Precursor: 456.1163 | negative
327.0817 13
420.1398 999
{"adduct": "[M+Cl]-", "neutral_mass": "421.1472", "candidate_formulas": "C20H24FN3O4S (-0.6 ppm), C14H32ClN3O5S2 (-0.7 ppm), C19H22F2N5O2P (-2.4 ppm); 87 CHNOPSFCl formulas within 5 ppm", "formula": "C20H24FN3O4S", "fragments": "420.1398 C20H23FN3O4S-", "smiles": "O=S(=O)(c1cc(C(=O)NC(C)C(=O)Nc2ccccc2)ccc1F)N(CC)CC", "instrument": "Orbitrap ID-X", "collision_energy": "NCE 20"}
